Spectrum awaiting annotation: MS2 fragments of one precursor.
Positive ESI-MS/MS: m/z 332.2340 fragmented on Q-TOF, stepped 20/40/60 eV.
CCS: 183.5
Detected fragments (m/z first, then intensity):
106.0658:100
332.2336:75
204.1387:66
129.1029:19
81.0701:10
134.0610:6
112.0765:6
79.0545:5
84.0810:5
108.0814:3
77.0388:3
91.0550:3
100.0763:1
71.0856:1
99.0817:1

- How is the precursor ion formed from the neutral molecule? [M+H]+
- MolecularFormula: C19H29N3O2
- Common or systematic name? 1-{[2-(4-methylpentanamido)phenyl]methyl}piperidine-3-carboxamide
- Structure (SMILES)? CC(C)CCC(=O)Nc1ccccc1CN1CCCC(C(N)=O)C1
